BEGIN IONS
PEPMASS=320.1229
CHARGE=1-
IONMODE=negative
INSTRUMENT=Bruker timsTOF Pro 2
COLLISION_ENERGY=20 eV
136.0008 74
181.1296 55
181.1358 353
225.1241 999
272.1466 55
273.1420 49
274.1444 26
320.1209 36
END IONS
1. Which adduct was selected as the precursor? [M-H]-
2. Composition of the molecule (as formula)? C13H18F3N3O3
3. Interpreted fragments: 136.0008 C4HF3NO-
4. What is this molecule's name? N-[2-methyl-3-(morpholin-4-yl)propyl]-3-(trifluoromethyl)-1,2-oxazole-4-carboxamide
5. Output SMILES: O=C(NCC(C)CN1CCOCC1)c1conc1C(F)(F)F
